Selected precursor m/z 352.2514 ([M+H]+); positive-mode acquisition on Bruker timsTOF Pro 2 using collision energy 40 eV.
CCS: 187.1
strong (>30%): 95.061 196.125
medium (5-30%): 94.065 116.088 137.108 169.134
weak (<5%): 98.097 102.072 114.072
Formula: C18H30FN5O
Smiles: CN(CC(=O)NCC1CCC1)CC1CC(F)CN1Cc1nccn1C
